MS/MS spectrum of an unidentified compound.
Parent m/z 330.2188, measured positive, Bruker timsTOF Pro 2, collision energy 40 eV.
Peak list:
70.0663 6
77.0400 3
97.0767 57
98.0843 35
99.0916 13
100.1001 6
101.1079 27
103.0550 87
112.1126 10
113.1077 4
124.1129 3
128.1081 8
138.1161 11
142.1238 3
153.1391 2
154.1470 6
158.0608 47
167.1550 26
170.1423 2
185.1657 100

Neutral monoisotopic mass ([M+H]+): 330.2188 - 1.0073 = 329.2115 Da
Of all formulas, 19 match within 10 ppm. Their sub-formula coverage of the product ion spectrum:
C16H28FN3O3 +0.2 ppm, 66%
C19H27N3O2 +3.6 ppm, 95%
C12H24FN9O +8.3 ppm, 85%
C19H27N3O2 (+3.6 ppm, RDBE 8) gives the best fit to the product ions.
Peak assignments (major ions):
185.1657 C10H21N2O+, loss of C9H7NO
158.0608 C10H8NO+, loss of C9H20N2O
101.1079 C5H13N2+, loss of C14H15NO2
98.0843 C5H10N2+, loss of C14H18NO2
97.0767 C5H9N2+, loss of C14H19NO2
Putative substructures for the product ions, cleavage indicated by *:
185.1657 *CN1CCN(CC(C)(O)CC)CC1
158.0608 *Cc1nc(-c2ccccc2)co1
Formula C19H27N3O2 - structure CCC(C)(O)CN1CCN(Cc2nc(-c3ccccc3)co2)CC1.
